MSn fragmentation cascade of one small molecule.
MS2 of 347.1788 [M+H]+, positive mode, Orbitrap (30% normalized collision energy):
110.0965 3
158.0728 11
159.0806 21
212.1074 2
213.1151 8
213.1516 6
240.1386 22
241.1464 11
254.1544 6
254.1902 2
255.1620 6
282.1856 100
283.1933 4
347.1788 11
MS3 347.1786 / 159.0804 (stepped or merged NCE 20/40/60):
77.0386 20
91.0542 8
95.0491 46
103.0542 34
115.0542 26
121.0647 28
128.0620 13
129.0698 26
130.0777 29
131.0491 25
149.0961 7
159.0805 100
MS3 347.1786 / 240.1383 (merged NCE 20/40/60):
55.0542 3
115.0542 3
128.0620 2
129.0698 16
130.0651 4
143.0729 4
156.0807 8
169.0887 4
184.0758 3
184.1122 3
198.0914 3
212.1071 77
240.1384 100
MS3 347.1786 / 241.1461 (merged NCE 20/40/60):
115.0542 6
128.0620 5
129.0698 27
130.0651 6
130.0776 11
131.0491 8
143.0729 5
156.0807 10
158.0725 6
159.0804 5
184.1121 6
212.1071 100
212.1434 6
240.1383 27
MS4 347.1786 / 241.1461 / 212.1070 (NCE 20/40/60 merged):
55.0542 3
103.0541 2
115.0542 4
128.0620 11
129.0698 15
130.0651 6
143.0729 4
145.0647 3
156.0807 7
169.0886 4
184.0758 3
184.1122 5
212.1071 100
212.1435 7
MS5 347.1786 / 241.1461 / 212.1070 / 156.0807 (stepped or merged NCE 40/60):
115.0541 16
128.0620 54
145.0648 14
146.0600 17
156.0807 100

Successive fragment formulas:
C19H27N2O2S+, minus C8H16N2OS gives C11H11O+
C19H27N2O2S+, minus C3H9NOS gives C16H18NO+
C19H27N2O2S+, minus C3H8NOS gives C16H19NO+, minus C2H5 gives C14H14NO+, minus C3H4O gives C11H10N+
Give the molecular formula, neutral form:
C19H26N2O2S
Resolved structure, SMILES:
N=S1(=O)CCCC2(CCCN2C(=O)c2cccc(C3CCC3)c2)C1
